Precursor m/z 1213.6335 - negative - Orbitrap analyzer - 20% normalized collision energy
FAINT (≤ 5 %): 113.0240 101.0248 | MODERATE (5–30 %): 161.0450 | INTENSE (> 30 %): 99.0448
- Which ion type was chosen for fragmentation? [M+HCOO]-
- How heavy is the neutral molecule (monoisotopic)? 1168.6393
- Can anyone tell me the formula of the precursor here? C61H97O24-
- List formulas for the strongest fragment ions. 161.0450 C6H9O5-; 113.0240 C5H5O3-; 99.0448 C5H7O2-
- Ion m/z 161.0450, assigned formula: C6H9O5-
- From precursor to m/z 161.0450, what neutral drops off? C55H88O19
- Peaks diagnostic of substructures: 113.0240 = hexuronic-acid or hexose ring fragment
- Composition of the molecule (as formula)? C60H96O22
- How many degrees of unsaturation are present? 13
- Predicted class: Steroids and steroid derivatives
- Predicted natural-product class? Terpenoids; Steroids; Pregnane steroids
- List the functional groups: ester, ketone, alcohol, methoxy, glycoside, steroid-type tetracycle
- Structure, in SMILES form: CC=C(C)C(=O)OC1CC2C(CC=C3CC(OC4CC(OC)C(OC5CC(OC)C(OC6CC(OC)C(OC7CC(OC)C(OC8OC(CO)C(O)C(O)C8O)C(C)O7)C(C)O6)C(C)O5)C(C)O4)CCC32C)C2(O)CCC(C(C)=O)C12C
- What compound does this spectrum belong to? Hoodigoside I
